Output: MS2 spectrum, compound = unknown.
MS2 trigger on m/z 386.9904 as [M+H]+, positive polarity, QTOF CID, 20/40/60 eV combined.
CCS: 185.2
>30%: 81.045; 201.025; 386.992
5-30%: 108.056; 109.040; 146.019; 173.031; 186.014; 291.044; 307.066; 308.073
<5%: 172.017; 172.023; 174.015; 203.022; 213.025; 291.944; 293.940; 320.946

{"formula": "C16H11BrN4OS", "smiles": "O=c1[nH]c(Cc2cnc[nH]2)nc2scc(-c3ccc(Br)cc3)c12"}
